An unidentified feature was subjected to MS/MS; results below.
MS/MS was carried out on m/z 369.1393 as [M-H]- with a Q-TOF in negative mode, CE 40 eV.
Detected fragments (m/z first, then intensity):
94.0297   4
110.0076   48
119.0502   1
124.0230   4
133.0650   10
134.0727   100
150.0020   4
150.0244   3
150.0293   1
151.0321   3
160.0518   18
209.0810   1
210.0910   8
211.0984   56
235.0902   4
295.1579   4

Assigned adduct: [M-H]-. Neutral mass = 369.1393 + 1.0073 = 370.1466 Da.
My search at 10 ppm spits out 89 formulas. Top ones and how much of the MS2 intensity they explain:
C19H22N4O2S +0.6 ppm, 100%
C14H25F2N2O5P -0.9 ppm, 100%
C12H22N10S2 -1.2 ppm, 100%
C14H23ClN8S +2.9 ppm, 100%
Candidates C19H22N4O2S and C12H22N10S2 share identical fragment coverage; final call C19H22N4O2S (+0.6 ppm, RDBE 11).
Fragment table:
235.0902 C12H15N2OS-, loss of C7H6N2O
160.0518 C8H6N3O-, loss of C11H15NOS
151.0321 C7H7N2S-, loss of C12H14N2O2
150.0020 C7H4NOS-, loss of C12H17N3O
134.0727 C7H8N3-, loss of C12H13NO2S
124.0230 C6H6NS-, loss of C13H15N3O2
110.0076 C5H4NS-, loss of C14H17N3O2
Assigned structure Cc1c(C#N)c(NC(=O)CSc2ccccn2)n(CC2CCCO2)c1C; molecular formula C19H22N4O2S.
Positional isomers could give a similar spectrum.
